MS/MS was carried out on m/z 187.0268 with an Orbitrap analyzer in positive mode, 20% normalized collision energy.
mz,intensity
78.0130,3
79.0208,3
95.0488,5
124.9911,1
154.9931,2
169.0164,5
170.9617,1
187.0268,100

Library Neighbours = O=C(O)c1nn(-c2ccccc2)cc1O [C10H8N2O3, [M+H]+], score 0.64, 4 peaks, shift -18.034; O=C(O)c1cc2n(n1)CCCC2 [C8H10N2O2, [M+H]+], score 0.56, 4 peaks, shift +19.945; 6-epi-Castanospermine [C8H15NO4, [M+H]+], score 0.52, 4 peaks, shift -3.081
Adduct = [M+H]+
Candidate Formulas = C7H7ClN2O2 (-0.4 ppm), C6H7N2O3P (+0.5 ppm), C5H3FN4O3 (+3.3 ppm)
Formula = C7H7ClN2O2
Precursor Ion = C7H8ClN2O2+
Neutral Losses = H2O (water) to 169.0164
Name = 4-chloro-3-cyclopropyl-1H-pyrazole-5-carboxylic acid
Smiles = c1(C(=O)O)n[nH]c(C2CC2)c1Cl
